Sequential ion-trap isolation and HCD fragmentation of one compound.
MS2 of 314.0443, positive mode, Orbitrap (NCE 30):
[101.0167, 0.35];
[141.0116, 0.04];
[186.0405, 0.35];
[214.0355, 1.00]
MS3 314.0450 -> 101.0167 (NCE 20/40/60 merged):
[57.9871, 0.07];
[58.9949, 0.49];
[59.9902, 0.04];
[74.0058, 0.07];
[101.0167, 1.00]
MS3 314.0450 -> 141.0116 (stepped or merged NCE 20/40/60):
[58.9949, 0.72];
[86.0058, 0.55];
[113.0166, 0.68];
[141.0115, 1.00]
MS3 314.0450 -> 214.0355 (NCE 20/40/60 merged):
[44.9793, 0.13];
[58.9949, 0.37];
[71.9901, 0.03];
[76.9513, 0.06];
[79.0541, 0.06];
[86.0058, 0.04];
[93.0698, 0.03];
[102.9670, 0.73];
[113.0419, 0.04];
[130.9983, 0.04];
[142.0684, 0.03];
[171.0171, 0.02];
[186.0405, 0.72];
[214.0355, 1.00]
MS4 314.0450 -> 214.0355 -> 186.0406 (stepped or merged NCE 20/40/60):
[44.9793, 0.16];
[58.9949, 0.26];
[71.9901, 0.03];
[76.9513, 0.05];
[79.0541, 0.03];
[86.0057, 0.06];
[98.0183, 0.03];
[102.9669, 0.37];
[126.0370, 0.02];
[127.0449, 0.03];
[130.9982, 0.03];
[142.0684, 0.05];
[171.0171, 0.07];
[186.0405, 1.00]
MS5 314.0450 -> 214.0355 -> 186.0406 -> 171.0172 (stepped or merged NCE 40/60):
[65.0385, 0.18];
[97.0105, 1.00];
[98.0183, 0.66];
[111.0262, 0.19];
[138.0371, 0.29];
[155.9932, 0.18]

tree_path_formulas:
C12H16N3OS3+ -(C9H11NOS2)-> C3H5N2S+
C12H16N3OS3+ -(C7H11NS2)-> C5H5N2OS+
C12H16N3OS3+ -(C3H4N2S)-> C9H12NOS2+ -(CO)-> C8H12NS2+ -(CH3)-> C7H9NS2+
In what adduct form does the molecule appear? [M+H]+. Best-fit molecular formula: C12H15N3OS3. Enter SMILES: N(C(=O)CSc1nc(C(C)(C)C)cs1)c1nccs1.
